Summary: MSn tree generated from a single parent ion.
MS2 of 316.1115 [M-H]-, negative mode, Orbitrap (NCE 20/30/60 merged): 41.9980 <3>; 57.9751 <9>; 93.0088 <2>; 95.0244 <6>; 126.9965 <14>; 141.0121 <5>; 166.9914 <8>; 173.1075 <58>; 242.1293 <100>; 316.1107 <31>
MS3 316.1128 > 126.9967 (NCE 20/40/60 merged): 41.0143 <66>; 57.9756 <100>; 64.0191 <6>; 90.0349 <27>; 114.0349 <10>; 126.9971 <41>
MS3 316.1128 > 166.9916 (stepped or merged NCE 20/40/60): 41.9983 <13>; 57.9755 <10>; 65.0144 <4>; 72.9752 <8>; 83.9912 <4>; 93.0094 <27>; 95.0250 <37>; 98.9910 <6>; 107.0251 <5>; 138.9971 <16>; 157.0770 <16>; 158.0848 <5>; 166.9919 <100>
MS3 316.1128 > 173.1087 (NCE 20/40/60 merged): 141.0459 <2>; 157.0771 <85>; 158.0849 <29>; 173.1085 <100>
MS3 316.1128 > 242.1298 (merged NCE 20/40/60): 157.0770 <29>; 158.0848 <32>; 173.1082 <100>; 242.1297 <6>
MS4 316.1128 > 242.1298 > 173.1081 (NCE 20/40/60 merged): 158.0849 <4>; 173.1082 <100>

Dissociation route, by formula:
C16H18N3O2S- -(C12H15NO)-> C4H3N2OS-
C16H18N3O2S- -(C10H15N)-> C6H3N2O2S-
Formula	C16H19N3O2S
Smiles	CC(C)(C)c1ccc(NC(=O)CSc2nccc(=O)[nH]2)cc1
